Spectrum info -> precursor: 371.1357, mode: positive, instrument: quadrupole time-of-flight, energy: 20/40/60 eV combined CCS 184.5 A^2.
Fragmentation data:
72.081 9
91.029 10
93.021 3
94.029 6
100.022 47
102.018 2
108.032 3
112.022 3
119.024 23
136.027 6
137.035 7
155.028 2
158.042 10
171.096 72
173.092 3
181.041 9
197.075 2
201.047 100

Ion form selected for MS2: [M+H]+. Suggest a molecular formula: C16H20F2N4O2S. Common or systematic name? 1-[6-(2,2-difluoroethoxy)pyridin-2-yl]-3-(propan-2-yl)-3-[2-(1,3-thiazol-2-yl)ethyl]urea. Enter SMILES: CC(C)N(CCc1nccs1)C(=O)Nc1cccc(OCC(F)F)n1.
